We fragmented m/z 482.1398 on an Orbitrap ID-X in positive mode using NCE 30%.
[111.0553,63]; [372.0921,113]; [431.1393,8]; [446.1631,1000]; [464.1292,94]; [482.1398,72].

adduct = [M+H]+
candidate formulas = C20H22F3N7S2 (-1.0 ppm), C24H21ClFN5O3 (+1.7 ppm), C15H25F5N5O3PS (-2.2 ppm); 164 CHNOPSFCl formulas within 5 ppm
formula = C24H21ClFN5O3
class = Organoheterocyclic compounds > Diazines > Pyrimidines and pyrimidine derivatives
smiles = COc1ccc(C(O)c2cc(-c3ncnc4cc(N5CCOCC5)ccc34)c(F)cc2Cl)nn1
name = nedisertib
